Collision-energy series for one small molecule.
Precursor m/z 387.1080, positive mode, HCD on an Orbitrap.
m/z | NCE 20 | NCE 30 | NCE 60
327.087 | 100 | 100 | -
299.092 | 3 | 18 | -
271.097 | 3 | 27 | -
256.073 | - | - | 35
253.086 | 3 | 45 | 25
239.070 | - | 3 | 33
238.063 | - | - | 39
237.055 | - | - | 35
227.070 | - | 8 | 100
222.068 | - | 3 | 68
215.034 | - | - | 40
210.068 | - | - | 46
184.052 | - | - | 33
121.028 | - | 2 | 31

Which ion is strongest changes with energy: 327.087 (C18H15O6+) at the low end, 227.070 (C14H11O3+) at the high end.
Q: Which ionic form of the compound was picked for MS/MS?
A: [M+H]+
Q: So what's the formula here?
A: C20H18O8
Q: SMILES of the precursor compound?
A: C1(=O)C=C(c2cc(OC)c(-c3ccc(O)cc3)c(O)c2OC)C(CC(=O)O)O1
